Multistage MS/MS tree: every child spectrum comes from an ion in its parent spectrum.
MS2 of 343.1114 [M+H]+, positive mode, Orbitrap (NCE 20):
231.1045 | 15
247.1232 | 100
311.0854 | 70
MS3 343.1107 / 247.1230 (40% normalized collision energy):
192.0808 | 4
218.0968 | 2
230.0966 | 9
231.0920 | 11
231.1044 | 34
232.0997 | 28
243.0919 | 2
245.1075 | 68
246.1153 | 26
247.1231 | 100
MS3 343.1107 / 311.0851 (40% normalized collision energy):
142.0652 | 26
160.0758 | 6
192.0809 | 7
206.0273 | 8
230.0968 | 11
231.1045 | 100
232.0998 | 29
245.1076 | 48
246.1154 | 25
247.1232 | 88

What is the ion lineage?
C18H19N2O3S+, minus CH4O gives C17H15N2O2S+
- Formula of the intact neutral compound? C18H18N2O3S
- Please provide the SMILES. COCc1ccccc1NS(=O)(=O)c1cccc2cc(C)cnc12
